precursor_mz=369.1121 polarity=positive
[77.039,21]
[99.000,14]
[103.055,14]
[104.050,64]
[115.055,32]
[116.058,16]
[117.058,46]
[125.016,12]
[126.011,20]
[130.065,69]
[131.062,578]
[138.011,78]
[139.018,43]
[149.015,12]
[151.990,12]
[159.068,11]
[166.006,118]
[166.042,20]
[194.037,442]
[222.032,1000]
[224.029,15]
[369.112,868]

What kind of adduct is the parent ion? [M+H]+. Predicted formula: C19H17ClN4O2. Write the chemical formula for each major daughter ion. 222.032 C11H9ClNO2+; 194.037 C10H9ClNO+; 166.006 C8H5ClNO+. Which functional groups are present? amide, lactam, benzene ring, imidazole, aryl chloride. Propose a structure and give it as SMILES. O=C(NCc1nc2ccccc2[nH]1)c1cc(N2CCCC2=O)ccc1Cl. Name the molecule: N-[(1H-1,3-benzodiazol-2-yl)methyl]-2-chloro-5-(2-oxopyrrolidin-1-yl)benzamide. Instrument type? Bruker timsTOF Pro 2. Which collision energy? 20/40/60 eV combined. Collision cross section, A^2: 187.8.
